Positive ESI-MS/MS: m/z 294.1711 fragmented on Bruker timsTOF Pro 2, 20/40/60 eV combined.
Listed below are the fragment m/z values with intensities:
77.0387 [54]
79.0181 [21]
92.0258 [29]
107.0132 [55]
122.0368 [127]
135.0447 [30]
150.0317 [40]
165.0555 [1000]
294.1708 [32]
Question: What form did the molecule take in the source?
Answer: [M+H]+
Question: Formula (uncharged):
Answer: C16H23NO4
Question: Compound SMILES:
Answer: COc1ccc(C(=O)NC2CCCCC2OC)c(OC)c1
Question: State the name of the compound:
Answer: 2,4-dimethoxy-N-[(1S,2S)-2-methoxycyclohexyl]benzamide
